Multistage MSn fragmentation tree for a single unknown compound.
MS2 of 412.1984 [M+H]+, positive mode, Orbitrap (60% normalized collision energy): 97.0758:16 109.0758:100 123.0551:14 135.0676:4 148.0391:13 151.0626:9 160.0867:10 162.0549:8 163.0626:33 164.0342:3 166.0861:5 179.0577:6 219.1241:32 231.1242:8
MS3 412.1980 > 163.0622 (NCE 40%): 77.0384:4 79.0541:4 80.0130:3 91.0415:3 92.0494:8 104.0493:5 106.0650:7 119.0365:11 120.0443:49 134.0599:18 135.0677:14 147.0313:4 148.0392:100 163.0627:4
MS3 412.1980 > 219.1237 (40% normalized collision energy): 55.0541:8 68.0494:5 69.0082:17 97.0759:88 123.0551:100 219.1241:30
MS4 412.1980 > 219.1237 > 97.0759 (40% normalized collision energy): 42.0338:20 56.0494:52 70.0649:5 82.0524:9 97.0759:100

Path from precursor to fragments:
C21H26N5O4+ -(C10H11NO3)-> C11H15N4O+ -(C6H6N2O)-> C5H9N2+
1. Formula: C21H25N5O4
2. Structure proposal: COc1ccc(NC(=O)Cn2c(-n3nc(C)cc3C)nc(C)c(C)c2=O)c(OC)c1
